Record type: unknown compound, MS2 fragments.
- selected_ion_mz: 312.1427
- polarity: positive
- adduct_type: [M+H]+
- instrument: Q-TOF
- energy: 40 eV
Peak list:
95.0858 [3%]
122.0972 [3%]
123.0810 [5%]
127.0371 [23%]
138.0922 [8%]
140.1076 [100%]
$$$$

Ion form [M+H]+; neutral M computed as 312.1427 - 1.0073 = 311.1354.
formula_candidates=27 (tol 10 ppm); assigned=C13H20F3NO4; error=+3.2 ppm; rdbe=3
Fragments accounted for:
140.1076 C8H14NO+, loss of C5H7F3O3
127.0371 C4H6F3O+, loss of C9H15NO3
123.0810 C8H11O+, loss of C5H10F3NO3
Confirmed: CC(OCC(F)(F)F)C(=O)N1CCCCC1CCC(=O)O (C13H20F3NO4).
Stereochemistry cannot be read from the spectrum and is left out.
